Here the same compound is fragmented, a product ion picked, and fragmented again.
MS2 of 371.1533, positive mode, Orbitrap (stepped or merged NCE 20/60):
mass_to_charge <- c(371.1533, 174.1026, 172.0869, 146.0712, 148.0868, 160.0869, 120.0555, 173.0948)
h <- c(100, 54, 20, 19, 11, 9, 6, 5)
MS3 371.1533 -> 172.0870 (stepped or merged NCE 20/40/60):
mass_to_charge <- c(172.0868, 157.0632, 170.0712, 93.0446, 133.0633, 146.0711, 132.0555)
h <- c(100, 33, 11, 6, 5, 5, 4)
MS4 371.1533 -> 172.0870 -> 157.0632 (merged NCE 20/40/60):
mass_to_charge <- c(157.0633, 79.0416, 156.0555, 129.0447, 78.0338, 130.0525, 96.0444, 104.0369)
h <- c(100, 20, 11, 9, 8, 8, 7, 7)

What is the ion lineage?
C19H23N4O2S+ -(C9H13NO2S)-> C10H10N3+ -(CH3)-> C9H7N3+
Adduct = [M+H]+
Formula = C19H22N4O2S
Name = 3-{3-ETHYL-3H-IMIDAZO[4,5-B]PYRIDIN-2-YL}-1-(3-METHYLBENZENESULFONYL)PYRROLIDINE
Smiles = CCn1c(C2CCN(S(=O)(=O)c3cccc(C)c3)C2)nc2cccnc21
